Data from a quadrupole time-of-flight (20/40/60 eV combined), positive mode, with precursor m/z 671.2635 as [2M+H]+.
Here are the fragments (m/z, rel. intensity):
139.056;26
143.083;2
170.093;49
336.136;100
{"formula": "C16H18FN3O4", "smiles": "COc1ccc(F)cc1CC(=O)NC1COCC1Oc1cn[nH]c1", "name": "2-(5-fluoro-2-methoxyphenyl)-N-[(3S,4S)-4-(1H-pyrazol-4-yloxy)oxolan-3-yl]acetamide"}
